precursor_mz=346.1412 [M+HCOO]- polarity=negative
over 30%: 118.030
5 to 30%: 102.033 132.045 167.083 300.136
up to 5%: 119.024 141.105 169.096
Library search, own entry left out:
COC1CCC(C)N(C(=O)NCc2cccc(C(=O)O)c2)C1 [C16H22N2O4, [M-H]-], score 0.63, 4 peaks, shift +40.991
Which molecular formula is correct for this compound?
C16H19N3O3
What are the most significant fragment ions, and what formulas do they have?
300.136 C16H18N3O3-, 132.045 C8H6NO-, 118.030 C7H4NO-
Assigned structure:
CC1CCC(C(N)=O)CN1C(=O)COc1ccc(C#N)cc1
MS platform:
Bruker timsTOF Pro 2
Collision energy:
20 eV
CCS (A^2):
183.2
